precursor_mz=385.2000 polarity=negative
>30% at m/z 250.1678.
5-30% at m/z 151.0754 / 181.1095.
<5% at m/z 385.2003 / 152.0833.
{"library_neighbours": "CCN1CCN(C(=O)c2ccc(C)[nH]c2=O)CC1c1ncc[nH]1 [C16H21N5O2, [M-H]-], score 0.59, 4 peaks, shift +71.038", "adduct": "[M-H]-", "formula": "C19H26N6O3", "smiles": "Cc1ccnc(O)c1C(=O)N1CCC(N(C)Cc2cc(=O)[nH]c(N(C)C)n2)C1", "instrument": "Bruker timsTOF Pro 2", "collision_energy": "40 eV", "ccs": "191.8"}
